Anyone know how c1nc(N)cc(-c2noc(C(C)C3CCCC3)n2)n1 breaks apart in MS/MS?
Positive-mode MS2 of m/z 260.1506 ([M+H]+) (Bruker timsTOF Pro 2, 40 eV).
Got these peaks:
dominant (over 30%): [121.052 [C5H5N4+]	137.047]
intermediate (5 to 30%): [67.030 [C3H3N2+]	97.102 [C7H13+]	136.062 [C5H6N5+]	190.073 [C8H8N5O+]	191.080 [C8H9N5O+]	260.150 [C13H18N5O+]]
minor (up to 5%): [69.070 [C5H9+]	94.041 [C4H4N3+]	107.049	216.089 [C10H10N5O+]]
Ion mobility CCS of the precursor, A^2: 165.9
